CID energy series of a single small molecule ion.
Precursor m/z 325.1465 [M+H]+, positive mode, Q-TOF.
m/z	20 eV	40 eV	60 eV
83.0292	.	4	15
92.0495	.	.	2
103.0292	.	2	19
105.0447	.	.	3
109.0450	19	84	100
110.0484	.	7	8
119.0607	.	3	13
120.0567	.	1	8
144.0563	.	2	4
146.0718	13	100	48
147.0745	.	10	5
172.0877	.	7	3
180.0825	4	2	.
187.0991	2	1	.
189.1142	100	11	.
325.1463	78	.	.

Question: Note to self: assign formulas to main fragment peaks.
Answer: 146.0718 C8H8N3+; 119.0607 C7H7N2+; 109.0450 C7H6F+; 103.0292 C6H3N2+
Question: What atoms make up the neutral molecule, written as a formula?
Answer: C18H17FN4O
Question: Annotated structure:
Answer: N#Cc1ccnc(N2CCN(C(=O)Cc3cccc(F)c3)CC2)c1
Question: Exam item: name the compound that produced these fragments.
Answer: 2-{4-[2-(3-fluorophenyl)acetyl]piperazin-1-yl}pyridine-4-carbonitrile
